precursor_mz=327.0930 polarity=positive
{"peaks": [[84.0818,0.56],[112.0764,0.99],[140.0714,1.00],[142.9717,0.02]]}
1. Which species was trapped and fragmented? [M+H]+
2. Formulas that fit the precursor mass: C15H19ClN2O2S (+0.5 ppm), C13H12F6N2O (+1.0 ppm), C11H15ClN8S (+8.7 ppm); 83 CHNOPSFCl formulas within 10 ppm
3. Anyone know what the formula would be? C15H19ClN2O2S
4. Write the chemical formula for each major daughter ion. 140.0714 C7H10NO2+; 112.0764 C6H10NO+; 84.0818 C5H10N+
5. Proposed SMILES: N(CCSc1ccc(Cl)cc1)C(=O)CN1CCCCC1=O
6. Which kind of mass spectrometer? Bruker timsTOF Pro 2
7. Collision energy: stepped 20/40/60 eV
8. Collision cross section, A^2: 249.1
